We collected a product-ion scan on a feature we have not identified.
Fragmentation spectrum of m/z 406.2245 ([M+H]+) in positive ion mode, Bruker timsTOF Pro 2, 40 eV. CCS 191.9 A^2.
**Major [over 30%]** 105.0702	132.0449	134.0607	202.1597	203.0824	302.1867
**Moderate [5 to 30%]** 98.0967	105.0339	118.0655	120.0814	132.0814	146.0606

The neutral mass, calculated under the [M+H]+ assumption, is 406.2245 - 1.0073 = 405.2172 Da.
Accurate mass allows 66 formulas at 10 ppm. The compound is C23H27N5O2 (+1.8 ppm, 13 rings plus double bonds).
MS2 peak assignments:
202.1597 C14H20N+, loss of C9H8N4O2
146.0606 C9H8NO+, loss of C14H20N4O
134.0607 C8H8NO+, loss of C15H20N4O
132.0449 C8H6NO+, loss of C15H22N4O
120.0814 C8H10N+, loss of C15H18N4O2
118.0655 C8H8N+, loss of C15H20N4O2
105.0702 C8H9+, loss of C15H19N5O2
Product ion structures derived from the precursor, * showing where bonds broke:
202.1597 *Cc1ccccc1CN1CCCC(C)C1
134.0607 *C(=O)NCc1ccccc1*
132.0449 *C(=O)NCc1ccccc1*
120.0814 *Cc1ccccc1CN*
Output: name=N-({2-[(3-methylpiperidin-1-yl)methyl]phenyl}methyl)-2-(4-oxo-3,4-dihydro-1,2,3-benzotriazin-3-yl)acetamide; formula=C23H27N5O2; smiles=CC1CCCN(Cc2ccccc2CNC(=O)Cn2nnc3ccccc3c2=O)C1
